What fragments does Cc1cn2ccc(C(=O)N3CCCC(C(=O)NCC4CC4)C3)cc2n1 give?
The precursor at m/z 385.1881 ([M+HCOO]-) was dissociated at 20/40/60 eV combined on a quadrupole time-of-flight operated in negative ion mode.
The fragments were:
- high, over 30%: 131.061 [C8H7N2-] 339.183 [C19H23N4O2-]
- mid, 5 to 30%: 242.129 [C14H16N3O-]
- low, up to 5%: 269.119
Ion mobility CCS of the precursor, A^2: 196.2
